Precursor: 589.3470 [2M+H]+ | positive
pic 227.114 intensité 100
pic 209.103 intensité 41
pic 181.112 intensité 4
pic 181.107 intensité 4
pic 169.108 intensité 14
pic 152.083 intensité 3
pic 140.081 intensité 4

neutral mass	294.1692
formula	C14H22N4O3
smiles	O=C(COC1CCCC1)N1CCCC(c2nc(=O)[nH][nH]2)C1
name	5-{1-[2-(cyclopentyloxy)acetyl]piperidin-3-yl}-2,3-dihydro-1H-1,2,4-triazol-3-one
instrument	Bruker timsTOF Pro 2
collision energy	60 eV
ccs	233.5
